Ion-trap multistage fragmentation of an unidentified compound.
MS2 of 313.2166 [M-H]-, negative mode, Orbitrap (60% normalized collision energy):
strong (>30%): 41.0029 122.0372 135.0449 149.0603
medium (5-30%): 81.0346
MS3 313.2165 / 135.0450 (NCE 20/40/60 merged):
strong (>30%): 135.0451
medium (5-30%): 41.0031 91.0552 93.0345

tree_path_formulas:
C21H29O2-, minus C13H22 gives C8H7O2-
FORMULA: C21H30O2
NP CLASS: Polyketides / Aromatic polyketides
NAME: Cardol triene
SMILES: C=CCC=CCC=CCCCCCCCc1cc(O)cc(O)c1
